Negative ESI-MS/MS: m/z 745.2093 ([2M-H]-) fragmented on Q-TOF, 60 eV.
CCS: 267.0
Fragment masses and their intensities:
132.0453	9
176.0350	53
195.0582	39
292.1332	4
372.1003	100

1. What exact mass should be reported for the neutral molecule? 373.1081
2. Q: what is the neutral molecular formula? C20H20ClNO4
3. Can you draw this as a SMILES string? O=C(O)c1cccc(CNC(=O)C2(c3cccc(Cl)c3)CCOCC2)c1
